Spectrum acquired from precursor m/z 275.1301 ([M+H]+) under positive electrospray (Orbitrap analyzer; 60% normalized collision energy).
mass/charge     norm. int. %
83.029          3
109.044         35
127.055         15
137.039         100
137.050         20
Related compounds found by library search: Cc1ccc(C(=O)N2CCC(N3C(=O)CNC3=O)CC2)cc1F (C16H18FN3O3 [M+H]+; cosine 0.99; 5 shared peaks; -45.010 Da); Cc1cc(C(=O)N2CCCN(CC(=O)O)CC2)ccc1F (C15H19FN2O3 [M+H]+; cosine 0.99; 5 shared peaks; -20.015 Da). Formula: C14H15FN4O. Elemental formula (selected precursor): C14H16FN4O+. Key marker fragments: 109.044 = fluorobenzyl. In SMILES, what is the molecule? Cc1cc(C(=O)NC2CC(n3cncn3)C2)ccc1F.
